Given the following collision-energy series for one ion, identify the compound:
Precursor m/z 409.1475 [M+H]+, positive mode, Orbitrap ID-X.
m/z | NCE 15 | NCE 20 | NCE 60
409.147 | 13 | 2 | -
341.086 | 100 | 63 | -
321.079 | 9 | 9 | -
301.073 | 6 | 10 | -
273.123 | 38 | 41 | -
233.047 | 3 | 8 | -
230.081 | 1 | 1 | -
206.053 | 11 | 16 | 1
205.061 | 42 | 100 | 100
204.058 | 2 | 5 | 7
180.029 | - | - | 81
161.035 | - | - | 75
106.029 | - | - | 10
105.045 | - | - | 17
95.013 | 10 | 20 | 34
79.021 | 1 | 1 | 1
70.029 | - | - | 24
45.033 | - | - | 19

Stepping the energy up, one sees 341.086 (C14H12F3N4O3+) lose its lead to 205.061 (C10H9N2O3+).
Predicted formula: C19H19F3N4O3. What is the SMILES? O=C(c1cc(-c2ccco2)on1)N(CCn1ccc(C(F)(F)F)n1)C1CCCC1.
